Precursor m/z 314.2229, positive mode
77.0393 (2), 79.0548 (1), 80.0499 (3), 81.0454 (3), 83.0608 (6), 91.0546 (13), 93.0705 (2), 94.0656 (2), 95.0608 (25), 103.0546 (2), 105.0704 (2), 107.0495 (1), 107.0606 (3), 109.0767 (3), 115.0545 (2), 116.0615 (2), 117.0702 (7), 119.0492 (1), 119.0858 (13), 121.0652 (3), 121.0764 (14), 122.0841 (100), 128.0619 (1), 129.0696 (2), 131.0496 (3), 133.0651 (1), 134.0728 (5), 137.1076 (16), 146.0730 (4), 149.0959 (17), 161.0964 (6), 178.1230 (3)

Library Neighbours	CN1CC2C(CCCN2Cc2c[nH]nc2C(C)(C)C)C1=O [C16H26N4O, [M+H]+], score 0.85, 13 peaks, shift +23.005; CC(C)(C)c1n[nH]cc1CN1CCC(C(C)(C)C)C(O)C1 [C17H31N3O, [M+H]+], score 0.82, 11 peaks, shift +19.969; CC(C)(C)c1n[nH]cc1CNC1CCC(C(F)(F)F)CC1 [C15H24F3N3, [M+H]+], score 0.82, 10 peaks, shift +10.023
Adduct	[M+H]+
Neutral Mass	313.2154
Formula	C19H27N3O
Fragments	149.0959 C10H13O+; 137.1076 C8H13N2+; 122.0841 C7H10N2+; 121.0764 C7H9N2+; 119.0858 C9H11+; 117.0702 C9H9+; 91.0546 C7H7+; 83.0608 C4H7N2+
Smiles	c1(C(C)(C)C)n[nH]cc1CN1CCc2cccc(OC)c2CC1
Instrument	Bruker timsTOF Pro 2
Collision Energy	60 eV
Ccs	175.8
